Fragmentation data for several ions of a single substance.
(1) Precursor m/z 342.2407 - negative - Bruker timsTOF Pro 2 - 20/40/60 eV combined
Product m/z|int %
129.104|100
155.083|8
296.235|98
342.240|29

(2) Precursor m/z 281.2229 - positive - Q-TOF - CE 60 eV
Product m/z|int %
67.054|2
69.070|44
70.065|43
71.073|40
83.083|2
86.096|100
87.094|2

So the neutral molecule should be 297.2425 from 342.2407 as [M+HCOO]-, 297.2422 from 281.2229 as [M+H-NH3]+.
1. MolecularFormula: C16H31N3O2
2. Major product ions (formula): from the [M+H-NH3]+ precursor, 86.096 C5H12N+, 71.073 C4H9N+, 70.065 C4H8N+, 69.070 C5H9+
3. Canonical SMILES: CC(C)(C)C(NC(=O)NCC1CCCCCCC1)C(N)=O
